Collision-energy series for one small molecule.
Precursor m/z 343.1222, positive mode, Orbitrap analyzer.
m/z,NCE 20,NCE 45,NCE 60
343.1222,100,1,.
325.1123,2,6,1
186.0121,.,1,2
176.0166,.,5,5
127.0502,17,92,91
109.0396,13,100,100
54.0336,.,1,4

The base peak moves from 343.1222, C17H19N4O2S+, at the lowest energy to 109.0396, C5H5N2O+, at the highest.
Question: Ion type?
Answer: [M+H]+
Question: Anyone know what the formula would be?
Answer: C17H18N4O2S
Question: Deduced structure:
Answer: CCCOc1ccc(-c2csc(NC(=O)c3ccn(C)n3)n2)cc1
